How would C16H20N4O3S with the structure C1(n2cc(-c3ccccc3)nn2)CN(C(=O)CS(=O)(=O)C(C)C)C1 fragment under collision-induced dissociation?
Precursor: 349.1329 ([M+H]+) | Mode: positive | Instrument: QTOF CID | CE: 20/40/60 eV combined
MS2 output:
91.054;7
98.060;8
116.050;8
117.070;2
129.070;2
130.065;2
144.081;4
146.072;24
156.081;8
166.084;7
172.088;3
201.113;9
204.070;3
243.124;7
349.133;100
Ion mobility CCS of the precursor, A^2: 180.7
